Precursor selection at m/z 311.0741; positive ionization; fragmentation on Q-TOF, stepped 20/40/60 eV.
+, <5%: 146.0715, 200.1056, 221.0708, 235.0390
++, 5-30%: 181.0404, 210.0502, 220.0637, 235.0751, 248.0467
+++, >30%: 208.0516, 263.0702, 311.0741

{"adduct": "[M+H]+", "neutral_mass": "310.0655", "precursor_ion": "C13H16ClN4OS+", "fragments": "263.0702 C12H12ClN4O+, 248.0467 C11H9ClN4O+, 235.0751 C11H12ClN4+, 235.0390 C10H8ClN4O+", "neutral_losses": "CH4S (methanethiol) to 263.0702", "formula": "C13H15ClN4OS", "rdbe": "8", "groups": "amide; thioether; benzene ring; aryl chloride", "smiles": "Cc1nc(-c2ccc(NC(=O)C(C)SC)cc2Cl)n[nH]1", "name": "N-[3-chloro-4-(5-methyl-1H-1,2,4-triazol-3-yl)phenyl]-2-(methylsulfanyl)propanamide"}
